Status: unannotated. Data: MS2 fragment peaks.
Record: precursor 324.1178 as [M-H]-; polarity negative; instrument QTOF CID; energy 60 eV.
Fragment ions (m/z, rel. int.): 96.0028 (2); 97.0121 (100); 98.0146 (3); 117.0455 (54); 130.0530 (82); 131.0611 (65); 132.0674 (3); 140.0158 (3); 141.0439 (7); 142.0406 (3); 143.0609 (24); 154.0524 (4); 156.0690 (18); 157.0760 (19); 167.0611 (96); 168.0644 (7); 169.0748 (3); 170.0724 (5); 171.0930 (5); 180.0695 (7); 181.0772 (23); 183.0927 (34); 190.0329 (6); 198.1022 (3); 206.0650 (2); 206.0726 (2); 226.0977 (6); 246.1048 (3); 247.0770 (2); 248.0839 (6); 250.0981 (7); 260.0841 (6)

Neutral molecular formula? C18H19N3OS
Structure, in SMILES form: c12ccccc1[nH]c(C1CCCCN1C(=O)c1cscc1C)n2
